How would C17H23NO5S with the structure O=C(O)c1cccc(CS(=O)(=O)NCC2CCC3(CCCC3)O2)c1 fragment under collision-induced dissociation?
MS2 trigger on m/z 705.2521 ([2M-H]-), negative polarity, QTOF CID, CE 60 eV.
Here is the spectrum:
high (30-100%): 218.086; 308.133; 352.123 | mid (5-30%): 170.029
